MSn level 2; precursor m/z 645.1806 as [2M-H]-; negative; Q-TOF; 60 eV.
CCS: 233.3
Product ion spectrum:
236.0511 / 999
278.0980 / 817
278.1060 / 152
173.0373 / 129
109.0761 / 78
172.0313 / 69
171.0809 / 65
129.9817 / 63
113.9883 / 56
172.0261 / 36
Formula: C14H17N3O4S
Fragments: 173.0373 C6H9N2O2S-, 109.0761 C6H9N2-
Groups: carboxylic acid; aniline nitrogen; sulfonamide; benzene ring; imidazole
Smiles: n1cn(C(C)C)cc1S(=O)(=O)Nc1cccc(CC(=O)O)c1
Name: 2-{3-[1-(propan-2-yl)-1H-imidazole-4-sulfonamido]phenyl}acetic acid
